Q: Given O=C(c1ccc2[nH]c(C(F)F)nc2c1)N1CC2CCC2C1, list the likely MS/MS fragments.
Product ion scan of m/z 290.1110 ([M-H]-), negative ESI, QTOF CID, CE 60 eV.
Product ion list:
100.019 7
126.022 8
127.030 100
146.029 74
165.045 5
166.035 88
167.043 25
193.041 9
219.044 7
220.051 11
228.056 4
242.074 25
Collision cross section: 168.8
